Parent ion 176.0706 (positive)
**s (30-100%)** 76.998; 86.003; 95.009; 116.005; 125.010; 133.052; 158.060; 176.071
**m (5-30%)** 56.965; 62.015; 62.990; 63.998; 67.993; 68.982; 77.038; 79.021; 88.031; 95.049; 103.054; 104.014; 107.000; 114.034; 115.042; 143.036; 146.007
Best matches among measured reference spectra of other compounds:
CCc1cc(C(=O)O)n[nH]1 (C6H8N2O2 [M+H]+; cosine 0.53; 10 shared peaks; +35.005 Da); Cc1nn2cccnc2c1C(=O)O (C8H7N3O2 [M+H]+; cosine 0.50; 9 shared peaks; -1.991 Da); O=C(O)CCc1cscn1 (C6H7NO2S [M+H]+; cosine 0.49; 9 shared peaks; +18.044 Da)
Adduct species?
[M+H-2H2O]+
Formula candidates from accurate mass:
C10H13NO4 (0.0 ppm), C8H15F2NOS (+1.0 ppm), C5H14ClN5O2 (+4.0 ppm)
Identify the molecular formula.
C10H13NO4
What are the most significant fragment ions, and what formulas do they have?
158.060 C10H8NO+; 133.052 C8H7NO+; 115.042 C8H5N+
IHD?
5
Translate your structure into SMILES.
Cc1cccc(=O)n1CC(C)(O)C(=O)O
MS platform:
Orbitrap ID-X, MSn scans merged into one pseudo-MS2
Energy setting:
merged NCE 20/30/40/45/60
